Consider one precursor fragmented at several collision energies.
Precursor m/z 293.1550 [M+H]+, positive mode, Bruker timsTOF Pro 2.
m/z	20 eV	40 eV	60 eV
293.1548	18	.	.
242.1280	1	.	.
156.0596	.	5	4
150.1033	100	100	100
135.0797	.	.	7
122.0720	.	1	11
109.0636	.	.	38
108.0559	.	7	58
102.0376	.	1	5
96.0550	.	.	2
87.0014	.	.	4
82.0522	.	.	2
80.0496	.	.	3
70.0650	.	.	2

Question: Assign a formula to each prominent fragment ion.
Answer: 150.1033 C8H12N3+; 122.0720 C6H8N3+; 109.0636 C5H7N3+; 108.0559 C5H6N3+
Question: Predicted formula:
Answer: C13H20N6S
Question: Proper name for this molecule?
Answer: 3-(propan-2-yl)-N-(2-{5H,6H,7H,8H-[1,2,4]triazolo[4,3-a]pyridin-3-yl}ethyl)-1,2,4-thiadiazol-5-amine
Question: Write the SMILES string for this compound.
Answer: CC(C)c1nsc(NCCc2nnc3n2CCCC3)n1
